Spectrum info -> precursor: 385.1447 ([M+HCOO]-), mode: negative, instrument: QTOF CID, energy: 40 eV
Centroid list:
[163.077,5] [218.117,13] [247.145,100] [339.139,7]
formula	C16H24N2O4S
groups	amide, methoxy, sulfonamide, benzene ring, piperidine
smiles	CCS(=O)(=O)N1CCC(NC(=O)c2ccc(C)c(OC)c2)CC1
